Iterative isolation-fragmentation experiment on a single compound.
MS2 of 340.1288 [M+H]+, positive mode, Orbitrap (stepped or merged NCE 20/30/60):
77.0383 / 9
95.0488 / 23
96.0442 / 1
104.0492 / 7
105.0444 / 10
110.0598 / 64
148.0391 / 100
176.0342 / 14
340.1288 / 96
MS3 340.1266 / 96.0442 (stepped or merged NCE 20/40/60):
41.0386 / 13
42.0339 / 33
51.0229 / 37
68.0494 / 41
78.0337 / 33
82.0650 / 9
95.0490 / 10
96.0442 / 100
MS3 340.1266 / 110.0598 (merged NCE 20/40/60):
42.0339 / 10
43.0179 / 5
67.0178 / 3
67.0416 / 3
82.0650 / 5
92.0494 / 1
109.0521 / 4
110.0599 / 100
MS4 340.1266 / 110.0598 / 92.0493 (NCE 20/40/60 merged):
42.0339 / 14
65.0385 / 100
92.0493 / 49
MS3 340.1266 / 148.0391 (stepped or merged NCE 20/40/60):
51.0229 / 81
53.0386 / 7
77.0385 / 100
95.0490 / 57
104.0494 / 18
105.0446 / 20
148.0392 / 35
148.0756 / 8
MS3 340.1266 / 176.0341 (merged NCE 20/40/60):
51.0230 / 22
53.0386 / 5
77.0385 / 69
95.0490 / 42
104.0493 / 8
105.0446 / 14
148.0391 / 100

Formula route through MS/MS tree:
C18H18N3O4+, minus C13H12N2O3 gives C5H6NO+
C18H18N3O4+, minus C12H10N2O3 gives C6H8NO+, minus H2O gives C6H6N+
C18H18N3O4+, minus C10H12N2O2 gives C8H6NO2+
C18H18N3O4+, minus C9H12N2O gives C9H6NO3+
FORMULA: C18H17N3O4
SMILES: Cc1cc(OC2CN(C(=O)Cn3c(=O)oc4ccccc43)C2)ccn1
